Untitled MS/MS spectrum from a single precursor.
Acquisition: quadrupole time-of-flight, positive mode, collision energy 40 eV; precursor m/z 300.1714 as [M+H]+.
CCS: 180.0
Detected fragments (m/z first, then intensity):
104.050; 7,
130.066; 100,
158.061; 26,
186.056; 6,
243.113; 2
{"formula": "C17H21N3O2", "smiles": "c1cccc(-c2nc(C)c(C(=O)N3CC(C)NC(C)C3)o2)c1"}
